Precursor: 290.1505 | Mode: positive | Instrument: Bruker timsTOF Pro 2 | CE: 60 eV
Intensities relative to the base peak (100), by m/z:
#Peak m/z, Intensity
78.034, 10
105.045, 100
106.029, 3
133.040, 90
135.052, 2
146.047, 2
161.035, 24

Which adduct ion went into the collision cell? [M+H]+. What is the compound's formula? C15H19N3O3. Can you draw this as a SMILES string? c1(C(=O)NCC2CCCO2)ccc2nc(OCC)[nH]c2c1. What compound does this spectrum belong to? 2-ethoxy-N-[(oxolan-2-yl)methyl]-1H-1,3-benzodiazole-5-carboxamide.
